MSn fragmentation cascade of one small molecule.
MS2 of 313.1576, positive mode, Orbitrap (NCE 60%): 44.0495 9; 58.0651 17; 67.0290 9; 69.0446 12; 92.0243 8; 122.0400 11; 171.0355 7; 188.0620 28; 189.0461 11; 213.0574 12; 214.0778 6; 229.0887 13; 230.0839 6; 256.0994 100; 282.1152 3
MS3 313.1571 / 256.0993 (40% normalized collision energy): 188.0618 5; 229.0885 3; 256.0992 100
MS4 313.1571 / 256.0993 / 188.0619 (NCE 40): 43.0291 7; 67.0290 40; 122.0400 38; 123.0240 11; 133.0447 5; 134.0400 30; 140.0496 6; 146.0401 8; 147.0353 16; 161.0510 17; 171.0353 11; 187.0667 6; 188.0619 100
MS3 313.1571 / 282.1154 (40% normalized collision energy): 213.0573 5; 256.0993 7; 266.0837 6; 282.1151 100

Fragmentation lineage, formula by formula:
C16H18FN6+, minus C3H7N gives C13H11FN5+, minus C3H4N2 gives C10H7FN3+
C16H18FN6+, minus CH5N gives C15H13FN5+
Adduct: [M+H]+
Formula: C16H17FN6
Smiles: CN1CCN(c2nc(N)c(C#N)c(-c3ccc(F)cc3)n2)CC1
